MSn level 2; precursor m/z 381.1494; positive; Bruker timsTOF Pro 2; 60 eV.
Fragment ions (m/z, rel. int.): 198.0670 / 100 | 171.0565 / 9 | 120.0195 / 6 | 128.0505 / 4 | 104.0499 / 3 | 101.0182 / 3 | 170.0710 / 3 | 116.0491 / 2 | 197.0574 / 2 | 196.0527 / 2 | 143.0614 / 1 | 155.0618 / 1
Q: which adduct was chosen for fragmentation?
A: [M+H]+
Q: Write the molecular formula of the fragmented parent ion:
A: C19H21N6OS+
Q: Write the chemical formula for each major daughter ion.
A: 198.0670 C11H8N3O+; 120.0195 C5H2N3O+; 101.0182 C3H5N2S+
Q: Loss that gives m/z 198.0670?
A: C8H13N3S
Q: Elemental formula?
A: C19H20N6OS
Q: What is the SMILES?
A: O=C(Nc1cnc(-c2ccccc2)nc1)N1CCC(Nc2nccs2)CC1
